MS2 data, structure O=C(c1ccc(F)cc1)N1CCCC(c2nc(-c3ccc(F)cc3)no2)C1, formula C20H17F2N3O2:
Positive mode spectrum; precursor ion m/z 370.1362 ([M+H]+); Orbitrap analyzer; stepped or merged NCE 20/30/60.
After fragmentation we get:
**dominant [above 30% of base peak]** 123.0239 [C7H4FO+]
**intermediate [5-30%]** 113.0396, 234.0927, 370.1361 [C20H18F2N3O2+]
**minor [below 5%]** 206.0978 [C12H13FNO+]
